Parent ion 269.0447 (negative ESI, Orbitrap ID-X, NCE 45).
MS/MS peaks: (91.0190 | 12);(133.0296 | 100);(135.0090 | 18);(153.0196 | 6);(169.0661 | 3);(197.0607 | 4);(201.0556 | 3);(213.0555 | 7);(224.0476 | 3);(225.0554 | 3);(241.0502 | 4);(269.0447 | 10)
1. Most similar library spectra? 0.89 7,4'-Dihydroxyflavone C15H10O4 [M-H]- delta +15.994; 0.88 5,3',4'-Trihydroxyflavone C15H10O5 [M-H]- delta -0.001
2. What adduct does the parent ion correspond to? [M-H]-
3. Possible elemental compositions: C9H11N4O4P (+0.7 ppm), C16H11FOS (+1.9 ppm), C9H3FN10 (-2.4 ppm), C8H7FN6O4 (+2.6 ppm), C15H10O5 (-3.1 ppm); 19 CHNOPSFCl formulas within 5 ppm
4. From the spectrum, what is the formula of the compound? C15H10O5
5. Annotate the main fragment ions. 241.0502 C14H9O4-, 224.0476 C14H8O3-, 133.0296 C8H5O2-, 91.0190 C6H3O-
6. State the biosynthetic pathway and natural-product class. Shikimates and Phenylpropanoids / Flavonoids / Flavones
7. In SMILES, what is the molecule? O=c1cc(-c2ccc(O)c(O)c2)oc2cc(O)ccc12
8. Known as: 7,3',4'-Trihydroxyflavone
